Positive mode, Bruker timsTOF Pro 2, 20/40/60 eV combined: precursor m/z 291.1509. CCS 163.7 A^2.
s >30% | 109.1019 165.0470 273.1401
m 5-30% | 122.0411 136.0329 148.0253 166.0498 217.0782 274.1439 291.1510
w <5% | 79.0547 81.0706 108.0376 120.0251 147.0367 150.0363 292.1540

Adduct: [M+H]+
Formula: C16H19FN2O2
Smiles: CC1(C)CC(n2ncc3cc(F)ccc3c2=O)C(C)(C)O1
